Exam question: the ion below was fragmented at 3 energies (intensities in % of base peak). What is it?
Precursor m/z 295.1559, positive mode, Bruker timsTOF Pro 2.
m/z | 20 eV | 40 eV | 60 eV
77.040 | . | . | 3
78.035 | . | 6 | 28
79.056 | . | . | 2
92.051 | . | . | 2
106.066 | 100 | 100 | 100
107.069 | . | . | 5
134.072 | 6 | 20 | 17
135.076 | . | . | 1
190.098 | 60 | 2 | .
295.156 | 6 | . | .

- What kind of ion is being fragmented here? [M+H]+
- Which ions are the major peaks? 190.098 C10H12N3O+; 134.072 C7H8N3+; 106.066 C7H8N+; 78.035 C5H4N+
- Predicted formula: C17H18N4O
- What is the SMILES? CCC(=O)Nc1nc2ccccc2n1CCc1ccccn1
